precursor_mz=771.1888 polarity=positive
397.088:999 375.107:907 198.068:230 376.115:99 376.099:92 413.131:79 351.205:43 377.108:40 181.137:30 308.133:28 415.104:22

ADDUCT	[2M+Na]+
FORMULA	C18H13F3N4O2
INSTRUMENT	Bruker timsTOF Pro 2
COLLISION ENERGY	40 eV
CCS	264.3
